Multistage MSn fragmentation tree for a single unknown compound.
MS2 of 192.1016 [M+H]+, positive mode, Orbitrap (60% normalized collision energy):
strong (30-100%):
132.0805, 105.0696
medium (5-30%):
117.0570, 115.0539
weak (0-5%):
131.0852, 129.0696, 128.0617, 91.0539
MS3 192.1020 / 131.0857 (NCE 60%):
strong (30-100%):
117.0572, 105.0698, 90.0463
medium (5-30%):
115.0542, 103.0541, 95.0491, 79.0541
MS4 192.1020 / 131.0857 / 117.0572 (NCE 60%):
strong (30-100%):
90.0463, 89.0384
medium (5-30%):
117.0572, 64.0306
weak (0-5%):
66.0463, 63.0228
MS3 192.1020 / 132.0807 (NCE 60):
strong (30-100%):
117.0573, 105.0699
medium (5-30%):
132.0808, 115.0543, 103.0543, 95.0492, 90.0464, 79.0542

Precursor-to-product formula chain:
C11H14NO2+, minus CH3NO2 gives C10H11+
C11H14NO2+, minus C2H4O2 gives C9H10N+
- Chemical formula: C11H13NO2
- Structure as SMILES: O=C(O)CC1NCCc2ccccc21
